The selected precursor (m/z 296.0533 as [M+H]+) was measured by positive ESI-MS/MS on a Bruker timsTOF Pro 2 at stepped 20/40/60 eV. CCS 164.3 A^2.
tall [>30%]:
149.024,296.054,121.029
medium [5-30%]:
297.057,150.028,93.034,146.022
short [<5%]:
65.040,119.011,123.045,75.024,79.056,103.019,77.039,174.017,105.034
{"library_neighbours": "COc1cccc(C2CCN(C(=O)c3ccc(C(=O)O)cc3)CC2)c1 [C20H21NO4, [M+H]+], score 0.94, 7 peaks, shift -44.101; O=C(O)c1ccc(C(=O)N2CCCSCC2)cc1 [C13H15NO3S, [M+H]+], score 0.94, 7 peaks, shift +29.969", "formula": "C14H8F3NO3", "fragments": "149.024 C8H5O3+, 146.022 C6H3F3N+, 93.034 C6H5O+", "smiles": "O=C(O)c1cccc(C(=O)Nc2cc(F)c(F)cc2F)c1"}
